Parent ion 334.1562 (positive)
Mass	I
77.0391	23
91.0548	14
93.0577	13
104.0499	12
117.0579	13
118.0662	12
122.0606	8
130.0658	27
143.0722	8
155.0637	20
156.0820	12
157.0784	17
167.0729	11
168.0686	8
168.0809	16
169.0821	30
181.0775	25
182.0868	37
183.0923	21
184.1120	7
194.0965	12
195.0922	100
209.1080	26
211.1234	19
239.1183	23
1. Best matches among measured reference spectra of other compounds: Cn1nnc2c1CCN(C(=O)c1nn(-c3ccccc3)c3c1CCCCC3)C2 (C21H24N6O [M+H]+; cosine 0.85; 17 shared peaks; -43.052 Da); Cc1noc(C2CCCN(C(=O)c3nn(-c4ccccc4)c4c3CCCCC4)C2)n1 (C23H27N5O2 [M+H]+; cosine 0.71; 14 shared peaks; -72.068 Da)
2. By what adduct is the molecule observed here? [M+H]+
3. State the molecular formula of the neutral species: C20H19N3O2
4. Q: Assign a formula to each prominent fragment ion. 209.1080 C14H13N2+, 195.0922 C13H11N2+, 181.0775 C12H9N2+
5. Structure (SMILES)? O=C(Oc1cccnc1)c1nn(-c2ccccc2)c2c1CCCCC2
6. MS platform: Bruker timsTOF Pro 2
7. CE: 60 eV
8. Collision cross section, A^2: 189.7
